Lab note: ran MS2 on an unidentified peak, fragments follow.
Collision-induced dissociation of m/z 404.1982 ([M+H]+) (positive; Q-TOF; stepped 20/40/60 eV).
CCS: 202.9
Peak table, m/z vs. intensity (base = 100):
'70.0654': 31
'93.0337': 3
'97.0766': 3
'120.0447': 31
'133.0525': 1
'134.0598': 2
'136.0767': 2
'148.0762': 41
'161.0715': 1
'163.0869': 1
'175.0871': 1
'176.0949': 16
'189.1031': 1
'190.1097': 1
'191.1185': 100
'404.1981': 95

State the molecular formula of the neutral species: C24H25N3O3. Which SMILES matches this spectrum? O=C(CN1CCN(c2ccc(O)cc2)CC1)Nc1ccccc1Oc1ccccc1.
